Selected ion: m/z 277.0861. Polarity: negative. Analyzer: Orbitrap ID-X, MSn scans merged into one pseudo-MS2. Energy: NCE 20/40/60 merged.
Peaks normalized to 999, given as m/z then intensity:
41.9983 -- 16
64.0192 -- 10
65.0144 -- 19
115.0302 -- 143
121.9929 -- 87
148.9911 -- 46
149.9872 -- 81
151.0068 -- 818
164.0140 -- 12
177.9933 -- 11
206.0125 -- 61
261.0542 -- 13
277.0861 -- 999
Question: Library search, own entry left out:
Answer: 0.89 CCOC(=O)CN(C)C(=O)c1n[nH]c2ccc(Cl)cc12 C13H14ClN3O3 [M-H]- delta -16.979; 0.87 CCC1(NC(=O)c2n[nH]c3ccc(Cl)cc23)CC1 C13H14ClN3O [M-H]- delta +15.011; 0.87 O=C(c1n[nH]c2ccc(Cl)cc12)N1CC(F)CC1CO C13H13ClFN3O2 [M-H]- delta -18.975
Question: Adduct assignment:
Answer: [M-H]-
Question: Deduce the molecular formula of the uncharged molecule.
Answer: C13H15ClN4O
Question: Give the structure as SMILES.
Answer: [nH]1nc(C(=O)N2CCN(C)CC2)c2cc(Cl)ccc12
